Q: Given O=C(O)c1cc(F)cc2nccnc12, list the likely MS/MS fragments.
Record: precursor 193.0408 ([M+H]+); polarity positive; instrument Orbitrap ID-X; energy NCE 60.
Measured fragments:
100.0177	27
110.0397	38
120.0240	72
138.0346	29
147.0349	100	C8H4FN2+
165.0455	42	C8H6FN2O+
